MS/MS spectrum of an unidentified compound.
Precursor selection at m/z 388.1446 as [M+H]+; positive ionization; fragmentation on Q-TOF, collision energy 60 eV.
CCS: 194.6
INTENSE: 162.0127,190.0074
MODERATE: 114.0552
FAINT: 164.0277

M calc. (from [M+H]+): 388.1446 - 1.0073 = 387.1373 Da
A 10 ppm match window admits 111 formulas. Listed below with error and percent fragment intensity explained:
C12H20F3N5O6 +2.0 ppm, 100%
C18H21N5O3S +2.1 ppm, 100%
C15H19F6N3O2 -2.1 ppm, 100%
Peak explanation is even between C18H21N5O3S and C12H20F3N5O6. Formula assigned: C18H21N5O3S (+2.1 ppm, RDBE 11).
Fragment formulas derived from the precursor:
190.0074 C8H4N3OS+, loss of C10H18N2O2
162.0127 C7H4N3S+, loss of C11H18N2O3
114.0552 C5H8NO2+, loss of C13H14N4OS
Proposed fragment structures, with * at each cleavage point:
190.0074 *C(=O)c1cnc(-c2ncccn2)s1
162.0127 *c1cnc(-c2ncccn2)s1
114.0552 *C(=O)N1CCOCC1
Spectrum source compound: O=C(C1CCCCN1C(=O)c1cnc(-c2ncccn2)s1)N1CCOCC1, C18H21N5O3S.
